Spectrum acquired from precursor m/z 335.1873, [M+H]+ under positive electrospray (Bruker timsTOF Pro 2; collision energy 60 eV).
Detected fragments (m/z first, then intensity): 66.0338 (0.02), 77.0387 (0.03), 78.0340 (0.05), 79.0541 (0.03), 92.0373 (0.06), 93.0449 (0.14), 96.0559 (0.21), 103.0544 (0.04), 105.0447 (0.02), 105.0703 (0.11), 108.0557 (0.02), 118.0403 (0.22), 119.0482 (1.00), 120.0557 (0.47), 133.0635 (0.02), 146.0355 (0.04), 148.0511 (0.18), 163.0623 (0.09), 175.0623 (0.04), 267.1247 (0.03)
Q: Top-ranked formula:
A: C20H22N4O
Q: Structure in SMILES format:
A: O=C(c1ccc2nncn2c1)N(CCc1ccccc1)C1CCCC1
